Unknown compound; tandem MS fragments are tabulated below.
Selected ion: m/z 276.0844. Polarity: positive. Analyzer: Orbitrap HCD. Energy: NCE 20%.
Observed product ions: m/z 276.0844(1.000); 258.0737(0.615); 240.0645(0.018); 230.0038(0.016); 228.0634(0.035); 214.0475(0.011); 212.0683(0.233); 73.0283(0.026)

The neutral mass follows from [M+H]+ as 276.0844 - 1.0073 = 275.0771 Da.
Accurate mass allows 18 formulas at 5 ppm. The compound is C12H12F3NO3 (+0.7 ppm, 6 rings plus double bonds).
Subformula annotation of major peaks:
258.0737 C12H11F3NO2+, loss of water (H2O)
228.0634 C11H9F3NO+, loss of CH4O2
212.0683 C11H9F3N+, loss of CH4O3
Assign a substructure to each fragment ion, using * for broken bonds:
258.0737 *C(=O)c1cc(C(F)(F)F)ccc1N1CCOCC1
228.0634 *c1cc(C(F)(F)F)ccc1N1CCOCC1
Hence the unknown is O=C(O)c1cc(C(F)(F)F)ccc1N1CCOCC1, corresponding to C12H12F3NO3.
